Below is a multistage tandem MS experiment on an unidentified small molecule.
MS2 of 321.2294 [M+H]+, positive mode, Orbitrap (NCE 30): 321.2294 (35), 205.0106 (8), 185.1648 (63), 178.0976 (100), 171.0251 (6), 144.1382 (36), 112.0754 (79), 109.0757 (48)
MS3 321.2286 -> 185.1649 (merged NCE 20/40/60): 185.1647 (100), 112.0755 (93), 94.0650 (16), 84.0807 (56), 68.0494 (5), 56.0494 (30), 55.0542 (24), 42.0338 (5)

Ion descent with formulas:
C17H29N4O2+ -(C7H8N2O)-> C10H21N2O+
1. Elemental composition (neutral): C17H28N4O2
2. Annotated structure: Cc1n[nH]c(C)c1CC(=O)N1CCC(C(=O)NCC(C)C)CC1
